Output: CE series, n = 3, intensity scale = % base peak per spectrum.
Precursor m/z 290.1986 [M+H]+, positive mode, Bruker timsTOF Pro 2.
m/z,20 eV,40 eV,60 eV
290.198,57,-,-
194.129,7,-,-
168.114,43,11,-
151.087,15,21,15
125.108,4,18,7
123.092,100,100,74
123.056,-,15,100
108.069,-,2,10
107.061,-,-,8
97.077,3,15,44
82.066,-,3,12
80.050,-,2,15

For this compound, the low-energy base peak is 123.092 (C7H11N2+) and the high-energy base peak is 123.056 (C6H7N2O+).
What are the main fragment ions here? 168.114 C8H14N3O+, 151.087 C8H11N2O+, 125.108 C7H13N2+, 123.092 C7H11N2+, 123.056 C6H7N2O+, 97.077 C5H9N2+, 80.050 C5H6N+
Assigned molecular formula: C15H23N5O
Give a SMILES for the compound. CCn1nc(C)c(C(=O)NC(C)c2cnn(C)c2C)c1C
